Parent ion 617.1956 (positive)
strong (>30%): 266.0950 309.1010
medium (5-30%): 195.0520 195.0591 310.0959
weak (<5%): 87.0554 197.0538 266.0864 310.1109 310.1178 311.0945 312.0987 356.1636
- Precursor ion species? [2M+H]+
- Mass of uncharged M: 308.0943
- Suggest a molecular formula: C13H16N4O3S
- Assign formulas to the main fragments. 266.0950 C12H16N3O2S+; 195.0591 C9H11N2OS+; 87.0554 C3H7N2O+
- Putative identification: 2-(carbamoylamino)-N-(5-methoxy-2-methyl-1,3-benzothiazol-6-yl)propanamide
- Report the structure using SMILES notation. COc1cc2nc(C)sc2cc1NC(=O)C(C)NC(N)=O
- Instrument: Bruker timsTOF Pro 2
- CE: 40 eV
- Collision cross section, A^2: 225.2
